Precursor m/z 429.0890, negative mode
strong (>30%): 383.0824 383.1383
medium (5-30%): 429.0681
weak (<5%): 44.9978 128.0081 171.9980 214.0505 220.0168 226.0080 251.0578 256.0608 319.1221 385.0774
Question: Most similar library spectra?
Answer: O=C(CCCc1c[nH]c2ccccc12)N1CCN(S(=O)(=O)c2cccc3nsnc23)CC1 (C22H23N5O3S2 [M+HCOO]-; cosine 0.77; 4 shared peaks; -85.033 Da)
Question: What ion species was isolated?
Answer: [M+HCOO]-
Question: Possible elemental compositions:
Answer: C16H21N2O5PS (-0.2 ppm), C17H21ClN2O4S (-0.7 ppm), C13H20O13 (+1.1 ppm), C12H21ClF4N2O3S (+2.7 ppm); 93 CHNOPSFCl formulas within 5 ppm
Question: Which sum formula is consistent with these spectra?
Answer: C17H21ClN2O4S
Question: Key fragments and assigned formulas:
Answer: 383.0824 C17H20ClN2O4S-
Question: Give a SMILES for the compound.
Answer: CN(C(=O)CNC(=O)C=Cc1cccc(Cl)c1)C1CCS(=O)(=O)CC1
Question: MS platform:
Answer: Orbitrap ID-X
Question: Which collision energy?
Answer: 20% (normalized)
